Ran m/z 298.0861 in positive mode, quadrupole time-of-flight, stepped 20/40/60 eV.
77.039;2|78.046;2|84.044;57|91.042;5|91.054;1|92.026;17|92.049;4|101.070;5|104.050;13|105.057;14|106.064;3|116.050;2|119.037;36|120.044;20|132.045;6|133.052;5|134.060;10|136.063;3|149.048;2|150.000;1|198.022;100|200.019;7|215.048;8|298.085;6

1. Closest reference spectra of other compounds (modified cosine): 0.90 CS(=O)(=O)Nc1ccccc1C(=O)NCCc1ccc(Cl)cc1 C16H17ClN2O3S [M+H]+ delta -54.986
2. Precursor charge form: [M+H]+
3. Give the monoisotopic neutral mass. 297.0783
4. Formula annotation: C12H15N3O4S
5. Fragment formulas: 198.022 C8H8NO3S+; 120.044 C7H6NO+; 119.037 C7H5NO+; 105.057 C7H7N+; 84.044 C4H6NO+
6. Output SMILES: CS(=O)(=O)Nc1ccccc1C(=O)NC1CNC(=O)C1
